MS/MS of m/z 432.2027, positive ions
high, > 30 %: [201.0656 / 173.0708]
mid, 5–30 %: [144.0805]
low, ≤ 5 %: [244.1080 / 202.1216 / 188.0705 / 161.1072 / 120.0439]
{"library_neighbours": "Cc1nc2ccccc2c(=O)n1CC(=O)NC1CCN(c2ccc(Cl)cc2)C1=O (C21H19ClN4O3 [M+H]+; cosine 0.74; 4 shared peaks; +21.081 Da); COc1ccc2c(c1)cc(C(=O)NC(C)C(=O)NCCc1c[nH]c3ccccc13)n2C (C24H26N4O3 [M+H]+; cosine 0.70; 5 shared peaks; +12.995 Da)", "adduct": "[M+H]+", "formula": "C24H25N5O3", "precursor_ion": "C24H26N5O3+", "class": "Organic acids and derivatives / Carboxylic acids and derivatives", "smiles": "c12ccccc1c(=O)n(C(C)C(=O)NC(C)C(=O)NCCc1c[nH]c3ccccc13)cn2", "name": "(2S)-N-[2-(1H-indol-3-yl)ethyl]-2-[2-(4-oxoquinazolin-3-yl)propanoylamino]propanamide", "instrument": "Orbitrap ID-X", "collision_energy": "NCE 30%"}
